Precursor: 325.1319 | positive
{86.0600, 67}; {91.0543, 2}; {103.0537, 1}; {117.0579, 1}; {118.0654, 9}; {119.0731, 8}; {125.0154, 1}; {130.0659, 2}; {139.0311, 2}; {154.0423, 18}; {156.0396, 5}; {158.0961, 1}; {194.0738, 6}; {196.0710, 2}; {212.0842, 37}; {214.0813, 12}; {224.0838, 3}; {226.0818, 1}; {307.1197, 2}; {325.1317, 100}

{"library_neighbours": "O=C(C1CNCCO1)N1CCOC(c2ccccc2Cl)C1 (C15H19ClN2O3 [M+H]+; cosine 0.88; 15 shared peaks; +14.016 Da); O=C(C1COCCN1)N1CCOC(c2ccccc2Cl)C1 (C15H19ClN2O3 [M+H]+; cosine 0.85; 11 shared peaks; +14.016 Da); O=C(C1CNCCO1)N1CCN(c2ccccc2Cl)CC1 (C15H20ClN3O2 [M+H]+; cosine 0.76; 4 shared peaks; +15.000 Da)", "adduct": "[M+H]+", "formula": "C16H21ClN2O3", "smiles": "CC1COC(c2ccccc2Cl)CN1C(=O)C1CNCCO1", "name": "2-(2-chlorophenyl)-5-methyl-4-(morpholine-2-carbonyl)morpholine", "instrument": "Bruker timsTOF Pro 2", "collision_energy": "stepped 20/40/60 eV", "ccs": "169.9"}
